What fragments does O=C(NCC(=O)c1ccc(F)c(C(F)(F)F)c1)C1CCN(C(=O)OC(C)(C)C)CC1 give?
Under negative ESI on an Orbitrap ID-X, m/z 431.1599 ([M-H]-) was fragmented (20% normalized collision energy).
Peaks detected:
220.038 3; 331.107 10; 431.160 100
